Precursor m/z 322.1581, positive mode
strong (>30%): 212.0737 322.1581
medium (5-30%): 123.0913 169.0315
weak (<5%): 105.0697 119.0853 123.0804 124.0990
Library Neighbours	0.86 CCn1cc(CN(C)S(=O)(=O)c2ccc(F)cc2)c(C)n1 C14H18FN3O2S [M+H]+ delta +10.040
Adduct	[M+H]+
Formula	C16H23N3O2S
Smiles	Cc1ccc(C)c(S(=O)(=O)N(C)Cc2c(C)nn(C)c2C)c1
Instrument	Orbitrap ID-X
Collision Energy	NCE 20
